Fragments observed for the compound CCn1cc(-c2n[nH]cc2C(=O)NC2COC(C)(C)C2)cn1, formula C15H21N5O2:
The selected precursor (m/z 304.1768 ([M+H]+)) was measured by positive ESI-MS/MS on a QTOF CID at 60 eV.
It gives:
over 30%: 106.0407 [C5H4N3+] 134.0354 [C6H4N3O+] 161.0465 [C7H5N4O+] 162.0668 [C8H8N3O+]. 5 to 30%: 79.0550 [C6H7+] 94.0407 [C4H4N3+] 105.0456 118.0410 [C6H4N3+] 134.0719 [C7H8N3+] 143.0357 [C7H3N4+] 146.0719 [C8H8N3+] 147.0678 [C7H7N4+] 189.0777 [C9H9N4O+]. up to 5%: 78.0347 [C5H4N+] 81.0707 [C6H9+] 107.0246 [C5H3N2O+] 120.0558 [C6H6N3+] 159.0651 [C8H7N4+] 171.0671 [C9H7N4+] 174.0780 [C8H8N5+].
